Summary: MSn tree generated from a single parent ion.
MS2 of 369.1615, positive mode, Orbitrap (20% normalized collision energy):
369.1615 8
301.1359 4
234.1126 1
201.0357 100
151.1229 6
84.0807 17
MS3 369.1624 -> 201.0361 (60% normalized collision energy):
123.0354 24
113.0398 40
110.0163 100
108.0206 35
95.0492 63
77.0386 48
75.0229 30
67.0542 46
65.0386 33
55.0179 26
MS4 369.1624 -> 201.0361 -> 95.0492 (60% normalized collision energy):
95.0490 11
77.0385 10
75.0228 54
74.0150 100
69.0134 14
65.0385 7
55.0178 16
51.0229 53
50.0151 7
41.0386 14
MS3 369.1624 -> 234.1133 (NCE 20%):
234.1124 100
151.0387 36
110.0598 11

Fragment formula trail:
C18H23F2N2O4+ -(C9H16N2O)-> C9H7F2O3+ -(C3F2O2)-> C6H7O+
- Which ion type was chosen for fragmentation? [M+H]+
- Which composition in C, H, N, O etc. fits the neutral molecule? C18H22F2N2O4
- Connectivity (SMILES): COc1ccc(C(=O)N2CCC(NC(=O)C3CC3)CC2)cc1OC(F)F
